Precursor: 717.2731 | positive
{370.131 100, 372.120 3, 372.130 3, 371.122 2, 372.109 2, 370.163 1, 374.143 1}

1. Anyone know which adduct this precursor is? [2M+Na]+
2. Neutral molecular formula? C16H21N5O2S
3. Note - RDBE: 9
4. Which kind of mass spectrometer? Bruker timsTOF Pro 2
5. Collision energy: 20/40/60 eV combined
6. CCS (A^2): 258.5
